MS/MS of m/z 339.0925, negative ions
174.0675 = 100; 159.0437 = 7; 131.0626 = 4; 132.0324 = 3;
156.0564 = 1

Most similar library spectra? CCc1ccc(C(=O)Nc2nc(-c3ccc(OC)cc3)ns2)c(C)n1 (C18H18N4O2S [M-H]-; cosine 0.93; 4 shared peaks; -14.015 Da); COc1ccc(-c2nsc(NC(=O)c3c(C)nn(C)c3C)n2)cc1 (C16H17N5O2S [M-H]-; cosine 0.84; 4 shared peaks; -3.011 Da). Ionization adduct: [M-H]-. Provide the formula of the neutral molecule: C17H16N4O2S. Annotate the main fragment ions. 132.0324 C7H4N2O-; 131.0626 C8H7N2-. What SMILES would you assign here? CCc1cnccc1C(=O)Nc1nc(-c2ccc(OC)cc2)ns1. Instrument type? Bruker timsTOF Pro 2. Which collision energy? 60 eV. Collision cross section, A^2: 185.9.
